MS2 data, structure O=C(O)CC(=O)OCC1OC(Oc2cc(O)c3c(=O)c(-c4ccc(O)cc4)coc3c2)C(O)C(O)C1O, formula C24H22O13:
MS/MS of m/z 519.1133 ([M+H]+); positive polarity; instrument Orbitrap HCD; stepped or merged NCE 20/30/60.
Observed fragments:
149.0234: 3
153.0182: 6
215.0705: 7
243.0653: 5
253.0495: 2
271.0602: 100
519.1137: 3
